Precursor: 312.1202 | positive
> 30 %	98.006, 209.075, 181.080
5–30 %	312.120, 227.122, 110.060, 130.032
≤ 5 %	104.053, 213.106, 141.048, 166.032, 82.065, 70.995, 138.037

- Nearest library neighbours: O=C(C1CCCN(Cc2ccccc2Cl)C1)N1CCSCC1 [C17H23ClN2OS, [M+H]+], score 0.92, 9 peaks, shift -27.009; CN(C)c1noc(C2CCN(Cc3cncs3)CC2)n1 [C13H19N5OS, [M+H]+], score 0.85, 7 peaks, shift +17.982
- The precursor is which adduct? [M+H]+
- How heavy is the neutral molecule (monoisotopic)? 311.1126
- Possible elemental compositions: C14H21N3OS2 (+1.0 ppm), C11H22FN3O2S2 (-2.6 ppm), C11H19F6NS (-4.2 ppm), C13H17F4NO3 (-4.9 ppm); 24 CHNOPSFCl formulas within 5 ppm
- Formula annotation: C14H21N3OS2
- Give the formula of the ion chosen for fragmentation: C14H22N3OS2+
- Which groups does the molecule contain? amide; tertiary amine; thioether; piperidine; thiazole
- Annotation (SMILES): O=C(C1CCCN(Cc2cncs2)C1)N1CCSCC1
- Instrument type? Orbitrap ID-X
- Collision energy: NCE 45%
